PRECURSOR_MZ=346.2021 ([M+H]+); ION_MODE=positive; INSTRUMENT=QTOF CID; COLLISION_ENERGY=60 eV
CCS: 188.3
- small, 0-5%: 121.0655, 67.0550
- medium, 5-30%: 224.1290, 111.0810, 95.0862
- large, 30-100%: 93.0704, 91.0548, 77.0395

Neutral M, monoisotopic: 345.1940. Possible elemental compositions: C20H27NO4 (+2.4 ppm), C18H26F3NO2 (+9.4 ppm), C16H29FN3O2P (-9.6 ppm); 27 CHNOPSFCl formulas within 10 ppm. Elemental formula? C20H27NO4. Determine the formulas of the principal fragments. 224.1290 C12H18NO3+, 111.0810 C7H11O+, 95.0862 C7H11+, 93.0704 C7H9+, 91.0548 C7H7+, 77.0395 C6H5+, 67.0550 C5H7+. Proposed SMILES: C1CC2(C(=O)NC(C)COc3c(C)cccc3C)CCC1(C(=O)O)C2.
